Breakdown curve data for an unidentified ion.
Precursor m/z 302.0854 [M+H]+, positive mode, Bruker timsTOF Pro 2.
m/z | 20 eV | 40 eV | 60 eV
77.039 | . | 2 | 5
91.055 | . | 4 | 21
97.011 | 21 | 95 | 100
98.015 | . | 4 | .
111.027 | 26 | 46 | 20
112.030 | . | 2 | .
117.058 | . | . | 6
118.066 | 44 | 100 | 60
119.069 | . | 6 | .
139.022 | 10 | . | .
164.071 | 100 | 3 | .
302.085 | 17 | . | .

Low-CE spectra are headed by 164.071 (C9H10NO2+); high-CE spectra are headed by 97.011 (C5H5S+).
Question: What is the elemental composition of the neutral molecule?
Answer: C16H15NO3S
Question: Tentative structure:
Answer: O=C(O)C1CN(C(=O)CCc2ccsc2)c2ccccc21
